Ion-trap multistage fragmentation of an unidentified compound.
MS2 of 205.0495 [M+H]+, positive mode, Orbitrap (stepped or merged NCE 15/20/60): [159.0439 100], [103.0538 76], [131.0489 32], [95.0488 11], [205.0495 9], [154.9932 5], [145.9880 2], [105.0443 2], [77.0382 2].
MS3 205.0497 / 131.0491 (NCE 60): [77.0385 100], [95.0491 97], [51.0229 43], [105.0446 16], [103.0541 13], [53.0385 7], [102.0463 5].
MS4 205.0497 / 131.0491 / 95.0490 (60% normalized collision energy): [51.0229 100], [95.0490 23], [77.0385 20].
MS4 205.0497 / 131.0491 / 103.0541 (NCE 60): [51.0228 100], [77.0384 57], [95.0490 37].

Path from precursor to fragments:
C11H9O4+, minus C2H2O3 gives C9H7O+, minus C3 gives C6H7O+
C11H9O4+, minus C2H2O3 gives C9H7O+, minus CO gives C8H7+
{"formula": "C11H8O4", "smiles": "O=C(O)Cc1cc2ccccc2c(=O)o1"}
